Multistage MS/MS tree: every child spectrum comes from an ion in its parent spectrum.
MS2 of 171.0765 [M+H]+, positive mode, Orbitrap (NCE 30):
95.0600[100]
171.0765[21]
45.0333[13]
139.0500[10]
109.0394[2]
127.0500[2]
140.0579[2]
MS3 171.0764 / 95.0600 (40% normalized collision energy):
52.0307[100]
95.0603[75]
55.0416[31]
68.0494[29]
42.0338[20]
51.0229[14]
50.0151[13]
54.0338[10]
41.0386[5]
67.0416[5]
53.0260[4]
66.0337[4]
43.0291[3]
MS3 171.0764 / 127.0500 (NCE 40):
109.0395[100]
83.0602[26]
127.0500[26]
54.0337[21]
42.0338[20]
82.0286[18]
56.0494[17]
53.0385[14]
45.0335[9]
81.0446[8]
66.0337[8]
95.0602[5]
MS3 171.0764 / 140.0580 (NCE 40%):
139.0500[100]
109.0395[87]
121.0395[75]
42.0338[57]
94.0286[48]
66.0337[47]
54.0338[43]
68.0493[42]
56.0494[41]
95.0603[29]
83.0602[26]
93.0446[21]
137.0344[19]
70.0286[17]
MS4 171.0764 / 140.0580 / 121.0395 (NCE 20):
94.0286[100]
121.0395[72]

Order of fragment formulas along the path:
C7H11N2O3+, minus C2H4O3 gives C5H7N2+
C7H11N2O3+, minus C2H4O gives C5H7N2O2+
C7H11N2O3+, minus CH3O gives C6H8N2O2+, minus H3O gives C6H5N2O+
Q: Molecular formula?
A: C7H10N2O3
Q: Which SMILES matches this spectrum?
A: COCc1nn(C)cc1C(=O)O
Q: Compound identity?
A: 3-(methoxymethyl)-1-methyl-1H-pyrazole-4-carboxylic acid
